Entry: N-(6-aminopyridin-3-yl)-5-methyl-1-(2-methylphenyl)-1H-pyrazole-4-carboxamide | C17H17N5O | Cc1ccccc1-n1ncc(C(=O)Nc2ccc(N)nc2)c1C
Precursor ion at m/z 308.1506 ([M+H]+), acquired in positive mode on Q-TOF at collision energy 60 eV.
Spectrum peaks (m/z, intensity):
199.0872|100 184.0635|30 156.0691|49 155.0615|44 144.0815|50 143.0702|33
136.0512|72 132.0816|33 130.0661|77 119.0249|87 110.0722|41 103.0551|47
93.0453|37 91.0549|81 91.0296|27
CCS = 185.0
